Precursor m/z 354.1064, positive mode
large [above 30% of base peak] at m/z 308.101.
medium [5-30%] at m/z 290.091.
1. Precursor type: [M+H]+
2. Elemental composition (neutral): C16H14F3N3O3
3. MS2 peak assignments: 308.101 C15H13F3N3O+, 290.091 C15H11F3N3+
4. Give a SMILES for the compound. Cc1cc(C(=O)NC(Cc2ccccc2)C(=O)O)nc(C(F)(F)F)n1
5. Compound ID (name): (2R)-2-{[6-methyl-2-(trifluoromethyl)pyrimidin-4-yl]formamido}-3-phenylpropanoic acid
6. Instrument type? Bruker timsTOF Pro 2
7. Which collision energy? 20 eV
8. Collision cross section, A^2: 174.3
